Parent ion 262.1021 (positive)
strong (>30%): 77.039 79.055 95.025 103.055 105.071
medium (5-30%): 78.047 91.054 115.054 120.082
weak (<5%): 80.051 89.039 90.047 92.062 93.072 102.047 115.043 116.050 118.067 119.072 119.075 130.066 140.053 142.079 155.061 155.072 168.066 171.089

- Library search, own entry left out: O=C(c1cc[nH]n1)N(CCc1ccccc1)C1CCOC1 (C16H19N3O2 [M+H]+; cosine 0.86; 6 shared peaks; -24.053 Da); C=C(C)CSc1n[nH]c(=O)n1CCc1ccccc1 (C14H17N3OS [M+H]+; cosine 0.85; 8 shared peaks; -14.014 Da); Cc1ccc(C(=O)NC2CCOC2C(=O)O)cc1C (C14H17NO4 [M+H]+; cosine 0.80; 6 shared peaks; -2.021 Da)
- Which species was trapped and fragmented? [M+H]+
- Monoisotopic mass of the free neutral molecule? 261.0936
- What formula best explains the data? C13H15N3OS
- Proposed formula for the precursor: C13H16N3OS+
- Formula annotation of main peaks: 105.071 C8H9+, 103.055 C8H7+, 95.025 C4H3N2O+, 79.055 C6H7+, 77.039 C6H5+
- Elucidated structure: CSCc1cccc(CNC(=O)c2cc[nH]n2)c1
- Instrument: Bruker timsTOF Pro 2
- Energy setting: 60 eV
